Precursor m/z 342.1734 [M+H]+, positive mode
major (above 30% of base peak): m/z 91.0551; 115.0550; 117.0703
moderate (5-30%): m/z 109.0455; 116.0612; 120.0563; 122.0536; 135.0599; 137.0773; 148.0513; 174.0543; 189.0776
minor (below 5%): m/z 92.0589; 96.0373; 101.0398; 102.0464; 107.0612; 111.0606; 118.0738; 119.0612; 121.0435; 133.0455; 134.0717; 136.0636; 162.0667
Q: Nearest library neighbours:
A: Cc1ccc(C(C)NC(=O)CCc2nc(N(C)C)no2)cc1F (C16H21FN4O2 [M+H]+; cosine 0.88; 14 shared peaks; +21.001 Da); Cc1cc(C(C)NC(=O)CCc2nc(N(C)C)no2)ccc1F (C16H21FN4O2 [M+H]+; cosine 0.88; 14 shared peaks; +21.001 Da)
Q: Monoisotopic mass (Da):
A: 341.1652
Q: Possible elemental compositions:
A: C18H20FN5O (+2.7 ppm), C11H28N5O3PS (+3.2 ppm), C11H25FN5O4P (+9.7 ppm); 37 CHNOPSFCl formulas within 10 ppm
Q: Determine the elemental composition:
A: C18H20FN5O
Q: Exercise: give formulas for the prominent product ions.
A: 189.0776 C9H9N4O+; 174.0543 C8H6N4O+; 148.0513 C7H6N3O+; 137.0773 C9H10F+; 135.0599 C9H8F+; 122.0536 C8H7F+; 117.0703 C9H9+; 109.0455 C7H6F+
Q: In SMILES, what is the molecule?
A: c1(-c2nn(C)cc2C(=O)NC(C)c2ccc(F)cc2C)cnn(C)c1
Q: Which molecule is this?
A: N-[(1S)-1-(4-fluoro-2-methylphenyl)ethyl]-1,1'-dimethyl-1H,1'H-[3,4'-bipyrazole]-4-carboxamide
Q: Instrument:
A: Bruker timsTOF Pro 2
Q: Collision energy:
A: 60 eV
Q: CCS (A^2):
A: 189.5
